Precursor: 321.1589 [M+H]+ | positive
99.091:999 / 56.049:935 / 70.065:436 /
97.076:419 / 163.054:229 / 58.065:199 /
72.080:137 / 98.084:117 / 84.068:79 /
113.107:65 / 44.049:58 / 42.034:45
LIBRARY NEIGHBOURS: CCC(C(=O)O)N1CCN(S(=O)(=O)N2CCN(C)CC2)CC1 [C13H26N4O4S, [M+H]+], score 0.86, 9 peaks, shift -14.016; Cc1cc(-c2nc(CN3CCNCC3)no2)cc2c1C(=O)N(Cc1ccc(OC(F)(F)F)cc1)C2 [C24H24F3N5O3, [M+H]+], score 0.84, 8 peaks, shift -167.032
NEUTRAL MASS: 320.1518
CANDIDATE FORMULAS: C15H21ClN6 (0.0 ppm), C12H24N4O4S (-0.6 ppm), C11H22FN6O2P (-3.0 ppm); 18 CHNOPSFCl formulas within 5 ppm
FORMULA: C12H24N4O4S
SMILES: CC(C(=O)O)N1CCN(S(=O)(=O)N2CCN(C)CC2)CC1
INSTRUMENT: Orbitrap ID-X
COLLISION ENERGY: 60% (normalized)
